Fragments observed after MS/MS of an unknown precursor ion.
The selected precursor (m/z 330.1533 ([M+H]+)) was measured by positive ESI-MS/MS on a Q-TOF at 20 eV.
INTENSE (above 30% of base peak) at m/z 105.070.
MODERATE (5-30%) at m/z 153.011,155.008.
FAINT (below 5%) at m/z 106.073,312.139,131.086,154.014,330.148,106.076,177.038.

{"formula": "C19H23NO2S", "groups": "amide; benzene ring", "smiles": "Cc1ccccc1CCNC(=O)CS(=O)Cc1ccccc1C"}
